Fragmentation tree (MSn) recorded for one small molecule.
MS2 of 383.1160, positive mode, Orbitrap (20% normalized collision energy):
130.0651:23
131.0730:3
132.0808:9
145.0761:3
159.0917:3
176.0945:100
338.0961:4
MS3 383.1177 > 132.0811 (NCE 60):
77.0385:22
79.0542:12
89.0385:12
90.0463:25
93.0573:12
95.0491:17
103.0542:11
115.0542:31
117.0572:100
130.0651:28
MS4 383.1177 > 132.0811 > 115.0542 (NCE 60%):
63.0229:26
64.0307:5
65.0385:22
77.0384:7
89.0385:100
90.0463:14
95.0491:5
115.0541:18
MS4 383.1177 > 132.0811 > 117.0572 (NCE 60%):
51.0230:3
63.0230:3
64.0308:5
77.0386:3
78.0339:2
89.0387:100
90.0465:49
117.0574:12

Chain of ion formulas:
C19H19N4O3S+ -(C10H9N3O3S)-> C9H10N+ -(H3N)-> C9H7+
C19H19N4O3S+ -(C10H9N3O3S)-> C9H10N+ -(CH3)-> C8H7N+
Adduct	[M+H]+
Formula	C19H18N4O3S
Smiles	NC(=O)C1CCN(S(=O)(=O)c2cnn(-c3ccccc3)c2)c2ccccc21
